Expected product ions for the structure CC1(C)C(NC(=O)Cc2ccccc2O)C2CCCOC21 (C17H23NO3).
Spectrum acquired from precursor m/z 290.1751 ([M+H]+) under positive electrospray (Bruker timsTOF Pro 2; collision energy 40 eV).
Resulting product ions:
Mass       Relative   annotation
67.054     0.037      C5H7+
69.070     0.103      C5H9+
77.039     0.226      C6H5+
79.054     0.241      C6H7+
81.070     0.038      C6H9+
83.050     0.028      C5H7O+
84.081     0.023      C5H10N+
91.055     0.119      C7H7+
93.070     0.491      C7H9+
95.086     0.196      C7H11+
97.065     0.502      C6H9O+
105.070    0.079      C8H9+
107.050    1.000      C7H7O+
111.081    0.031      C7H11O+
121.102    0.116      C9H13+
135.045    0.066      C8H7O2+
138.128    0.032      C9H16N+
139.112    0.313      C9H15O+
156.139    0.098      C9H18NO+
